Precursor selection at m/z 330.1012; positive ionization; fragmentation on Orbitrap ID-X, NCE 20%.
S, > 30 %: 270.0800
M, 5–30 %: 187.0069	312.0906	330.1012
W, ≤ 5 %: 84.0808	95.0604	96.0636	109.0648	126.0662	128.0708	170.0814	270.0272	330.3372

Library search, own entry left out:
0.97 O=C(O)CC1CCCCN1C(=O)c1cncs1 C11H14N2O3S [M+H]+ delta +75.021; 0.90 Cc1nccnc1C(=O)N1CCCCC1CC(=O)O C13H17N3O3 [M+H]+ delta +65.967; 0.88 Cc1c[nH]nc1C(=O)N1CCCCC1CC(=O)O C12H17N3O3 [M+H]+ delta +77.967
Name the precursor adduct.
[M+H]+
Neutral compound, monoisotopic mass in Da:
329.0933
Formulas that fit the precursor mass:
C9H18Cl2FN7O (+1.6 ppm), C10H15F4N5OS (+1.8 ppm), C14H19NO6S (+1.9 ppm), C8H18ClFN7O2P (+2.2 ppm), C15H15N5O2S (-2.2 ppm); 28 CHNOPSFCl formulas within 5 ppm
What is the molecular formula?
C14H19NO6S
Which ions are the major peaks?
312.0906 C14H18NO5S+, 270.0800 C12H16NO4S+, 187.0069 C7H7O4S+
Any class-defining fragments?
84.0808 = tetrahydropyridinium (piperidine type)
In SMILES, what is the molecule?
S(C)(=O)(=O)c1cc(C(=O)N2CCCCC2CC(=O)O)oc1C
